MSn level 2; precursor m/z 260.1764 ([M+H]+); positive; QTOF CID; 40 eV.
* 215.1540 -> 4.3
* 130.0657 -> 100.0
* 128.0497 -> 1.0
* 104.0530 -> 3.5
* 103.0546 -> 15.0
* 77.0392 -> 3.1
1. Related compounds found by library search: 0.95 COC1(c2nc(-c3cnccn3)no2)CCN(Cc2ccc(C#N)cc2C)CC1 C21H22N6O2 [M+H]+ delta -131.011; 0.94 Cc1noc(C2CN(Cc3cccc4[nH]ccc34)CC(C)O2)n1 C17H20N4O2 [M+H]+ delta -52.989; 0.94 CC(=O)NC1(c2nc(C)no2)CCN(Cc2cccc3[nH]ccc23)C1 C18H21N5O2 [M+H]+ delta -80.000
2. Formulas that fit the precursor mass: C15H21N3O (+2.6 ppm), C13H26NO2P (-3.8 ppm), C14H26ClNO (-4.5 ppm), C10H21F4N3 (+7.6 ppm), C8H18FN9 (+8.5 ppm); 6 CHNOPSFCl formulas within 10 ppm
3. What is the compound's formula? C15H21N3O
4. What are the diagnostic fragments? 77.0392 = phenyl
5. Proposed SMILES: Cc1cc(CNC(C)(C(N)=O)C(C)C)ccc1C#N
